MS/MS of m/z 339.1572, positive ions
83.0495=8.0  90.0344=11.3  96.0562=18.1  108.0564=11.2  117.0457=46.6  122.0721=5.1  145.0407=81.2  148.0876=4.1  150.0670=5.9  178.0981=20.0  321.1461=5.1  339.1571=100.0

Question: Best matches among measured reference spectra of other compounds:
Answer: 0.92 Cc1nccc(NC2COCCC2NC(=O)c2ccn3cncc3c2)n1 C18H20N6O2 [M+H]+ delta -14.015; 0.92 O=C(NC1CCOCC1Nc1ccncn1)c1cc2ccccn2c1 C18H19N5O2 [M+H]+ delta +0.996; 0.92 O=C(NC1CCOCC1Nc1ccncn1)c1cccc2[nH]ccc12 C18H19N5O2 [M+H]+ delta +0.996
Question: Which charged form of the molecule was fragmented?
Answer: [M+H]+
Question: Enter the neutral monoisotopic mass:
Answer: 338.1491
Question: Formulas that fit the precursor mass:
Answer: C14H27O7P (+1.4 ppm), C22H23FS (-1.6 ppm), C17H18N6O2 (+2.4 ppm); 55 CHNOPSFCl formulas within 10 ppm
Question: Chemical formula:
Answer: C17H18N6O2
Question: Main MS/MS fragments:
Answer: 178.0981 C9H12N3O+; 145.0407 C8H5N2O+; 117.0457 C7H5N2+; 108.0564 C5H6N3+; 96.0562 C4H6N3+
Question: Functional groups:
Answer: amide, pyridine, imidazole, pyrimidine
Question: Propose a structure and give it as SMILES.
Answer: C1CC(NC(=O)c2ccn3cncc3c2)C(Nc2ccncn2)CO1
Question: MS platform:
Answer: Bruker timsTOF Pro 2
Question: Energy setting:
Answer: stepped 20/40/60 eV
Question: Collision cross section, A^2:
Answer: 189.2
